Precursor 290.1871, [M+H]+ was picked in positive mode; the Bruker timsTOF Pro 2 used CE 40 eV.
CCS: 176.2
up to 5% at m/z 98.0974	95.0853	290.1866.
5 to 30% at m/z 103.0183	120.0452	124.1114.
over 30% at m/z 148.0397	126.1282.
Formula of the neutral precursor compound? C16H23N3O2
Which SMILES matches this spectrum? C(N)(=O)c1ccc(C(=O)NCCC2CCCN(C)C2)cc1
